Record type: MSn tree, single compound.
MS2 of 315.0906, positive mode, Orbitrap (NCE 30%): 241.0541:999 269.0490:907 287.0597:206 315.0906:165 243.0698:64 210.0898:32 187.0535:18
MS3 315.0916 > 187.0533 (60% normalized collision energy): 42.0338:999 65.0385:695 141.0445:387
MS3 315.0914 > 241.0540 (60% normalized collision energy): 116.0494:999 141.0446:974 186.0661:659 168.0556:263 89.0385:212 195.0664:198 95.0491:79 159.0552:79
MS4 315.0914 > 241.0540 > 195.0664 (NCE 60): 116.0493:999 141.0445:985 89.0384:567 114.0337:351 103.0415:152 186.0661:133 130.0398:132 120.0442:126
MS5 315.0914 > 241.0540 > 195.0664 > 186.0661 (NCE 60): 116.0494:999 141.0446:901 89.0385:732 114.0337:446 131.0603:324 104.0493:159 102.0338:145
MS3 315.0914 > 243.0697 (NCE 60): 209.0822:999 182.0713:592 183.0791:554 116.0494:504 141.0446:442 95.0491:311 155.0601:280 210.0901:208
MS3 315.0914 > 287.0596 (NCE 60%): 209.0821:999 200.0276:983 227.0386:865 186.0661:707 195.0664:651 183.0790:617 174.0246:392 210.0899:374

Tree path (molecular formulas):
C15H15N4O2S+ -(C3H6O2)-> C12H9N4S+ -(CH2S)-> C11H7N4+
C15H15N4O2S+ -(C3H4O2)-> C12H11N4S+
C15H15N4O2S+ -(C2H4)-> C13H11N4O2S+
adduct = [M+H]+
formula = C15H14N4O2S
smiles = c1nn(-c2ccccc2)c2ncnc(SCC(=O)OCC)c12
